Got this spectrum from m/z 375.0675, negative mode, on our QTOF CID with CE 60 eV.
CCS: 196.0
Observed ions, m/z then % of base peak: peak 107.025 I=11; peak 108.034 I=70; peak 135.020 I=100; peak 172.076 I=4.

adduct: [M-H]-
formula: C19H18Cl2N2O2
smiles: O=C(CC1C=CCC1)Nc1ccc(=O)n(Cc2ccc(Cl)c(Cl)c2)c1
